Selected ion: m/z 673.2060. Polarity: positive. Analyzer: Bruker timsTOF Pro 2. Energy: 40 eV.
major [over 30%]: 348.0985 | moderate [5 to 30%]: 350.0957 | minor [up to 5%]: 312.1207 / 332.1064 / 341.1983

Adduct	[2M+Na]+
Neutral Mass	325.1081
Formula	C16H20ClNO4
Groups	ester; amide; methoxy; benzene ring; piperidine; aryl chloride
Smiles	COC(=O)C1CCN(C(=O)COc2c(C)cccc2Cl)CC1
